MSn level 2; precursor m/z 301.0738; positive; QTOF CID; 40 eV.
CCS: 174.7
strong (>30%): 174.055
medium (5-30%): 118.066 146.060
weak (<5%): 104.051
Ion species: [M+H]+
What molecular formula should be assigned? C16H13ClN2O2
Which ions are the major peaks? 174.055 C10H8NO2+; 146.060 C9H8NO+; 118.066 C8H8N+; 104.051 C7H6N+
Suggested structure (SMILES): c1(C(=O)Nc2ccc(Cl)cc2)ccc2c(c1)CCC(=O)N2
